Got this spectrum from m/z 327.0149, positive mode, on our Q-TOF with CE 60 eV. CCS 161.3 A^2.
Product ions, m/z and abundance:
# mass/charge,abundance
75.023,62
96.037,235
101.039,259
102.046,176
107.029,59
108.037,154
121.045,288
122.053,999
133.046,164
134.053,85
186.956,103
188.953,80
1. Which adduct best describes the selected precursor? [M+H]+
2. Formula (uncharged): C13H12BrFN2O2
3. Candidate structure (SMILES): Cc1oncc1NC(=O)CCc1cc(F)ccc1Br
